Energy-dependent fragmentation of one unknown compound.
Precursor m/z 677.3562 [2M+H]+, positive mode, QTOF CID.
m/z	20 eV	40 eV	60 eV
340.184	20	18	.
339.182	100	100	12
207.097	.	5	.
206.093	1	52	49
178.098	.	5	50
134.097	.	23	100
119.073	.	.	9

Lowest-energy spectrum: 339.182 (C19H23N4O2+) on top. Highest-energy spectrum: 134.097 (C9H12N+) on top.
{"formula": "C19H22N4O2", "name": "1-(2-ethylphenyl)-4-{2H,4H,5H,6H,7H-pyrazolo[4,3-b]pyridine-4-carbonyl}pyrrolidin-2-one", "smiles": "CCc1ccccc1N1CC(C(=O)N2CCCc3n[nH]cc32)CC1=O"}
